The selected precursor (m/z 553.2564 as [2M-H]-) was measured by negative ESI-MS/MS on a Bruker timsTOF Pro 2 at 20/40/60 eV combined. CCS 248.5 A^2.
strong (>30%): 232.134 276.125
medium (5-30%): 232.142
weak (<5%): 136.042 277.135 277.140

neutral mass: 277.1314
formula: C15H19NO4
fragments: 276.125 C15H18NO4-; 232.134 C14H18NO2-; 136.042 C7H6NO2-
smiles: c1(NC(=O)CCC2CCOCC2)ccc(C(=O)O)cc1
